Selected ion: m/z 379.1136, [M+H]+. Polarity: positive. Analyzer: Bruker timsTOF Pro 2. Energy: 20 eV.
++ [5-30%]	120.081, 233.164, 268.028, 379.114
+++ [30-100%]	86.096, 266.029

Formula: C17H23BrN4O
Smiles: CC(C)CC(N)C(=O)Nc1ccc(CCn2cc(Br)cn2)cc1
Name: 2-amino-N-{4-[2-(4-bromo-1H-pyrazol-1-yl)ethyl]phenyl}-4-methylpentanamide
